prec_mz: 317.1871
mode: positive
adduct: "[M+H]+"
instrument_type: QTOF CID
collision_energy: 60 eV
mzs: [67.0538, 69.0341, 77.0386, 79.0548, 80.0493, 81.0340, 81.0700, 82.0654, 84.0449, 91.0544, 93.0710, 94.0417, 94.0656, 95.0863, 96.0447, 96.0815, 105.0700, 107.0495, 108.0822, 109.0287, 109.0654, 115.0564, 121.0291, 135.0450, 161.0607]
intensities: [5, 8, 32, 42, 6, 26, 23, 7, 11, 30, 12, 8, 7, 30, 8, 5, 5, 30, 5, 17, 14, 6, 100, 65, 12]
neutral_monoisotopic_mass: 316.1787
State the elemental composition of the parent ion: C18H25N2O3+
What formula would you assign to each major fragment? 135.0450 C8H7O2+, 121.0291 C7H5O2+, 107.0495 C7H7O+, 95.0863 C7H11+, 91.0544 C7H7+, 81.0340 C5H5O+, 79.0548 C6H7+, 77.0386 C6H5+
Assign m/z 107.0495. C7H7O+
Which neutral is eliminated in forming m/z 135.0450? C10H18N2O
Do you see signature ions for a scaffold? 77.0386 = phenyl
Deduce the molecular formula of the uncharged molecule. C18H24N2O3
Rings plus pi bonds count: 8
Detected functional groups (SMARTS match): urea, benzene ring, piperidine, pyrrolidine
Compound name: N-[2-(2,3-dihydro-1,4-benzodioxin-2-yl)ethyl]-6,6-dimethyl-3-azabicyclo[3.1.0]hexane-3-carboxamide
Structure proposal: CC1(C)C2CN(C(=O)NCCC3COc4ccccc4O3)CC21
